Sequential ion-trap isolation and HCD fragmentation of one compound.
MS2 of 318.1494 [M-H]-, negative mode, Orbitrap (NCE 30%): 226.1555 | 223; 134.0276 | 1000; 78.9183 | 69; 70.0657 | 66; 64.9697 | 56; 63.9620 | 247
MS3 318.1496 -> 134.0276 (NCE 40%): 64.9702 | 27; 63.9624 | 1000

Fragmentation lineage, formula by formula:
C13H24N3O4S- -(C9H16N2O2)-> C4H8NO2S-
{"formula": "C13H25N3O4S", "smiles": "CC1(C)COCCN1CCNC(=O)N1CCS(=O)(=O)CC1"}
